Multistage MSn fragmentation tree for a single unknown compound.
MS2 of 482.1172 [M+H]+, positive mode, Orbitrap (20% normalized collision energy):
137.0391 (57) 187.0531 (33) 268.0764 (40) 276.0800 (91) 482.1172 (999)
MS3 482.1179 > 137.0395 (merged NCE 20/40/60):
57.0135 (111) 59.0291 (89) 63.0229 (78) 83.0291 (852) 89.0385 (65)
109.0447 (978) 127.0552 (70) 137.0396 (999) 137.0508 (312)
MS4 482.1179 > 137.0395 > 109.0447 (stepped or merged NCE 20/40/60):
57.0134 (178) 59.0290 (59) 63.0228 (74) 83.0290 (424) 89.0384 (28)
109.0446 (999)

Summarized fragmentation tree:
C24H21FN3O5S+ -(C16H15N3O4S)-> C8H6FO+ -(CO)-> C7H6F+
Q: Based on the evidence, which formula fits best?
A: C24H20FN3O5S
Q: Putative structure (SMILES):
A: CCOC(=O)c1sc(N2C(=O)C(=O)C(=C(O)c3ccc(C)c(F)c3)C2c2cccnc2)nc1C
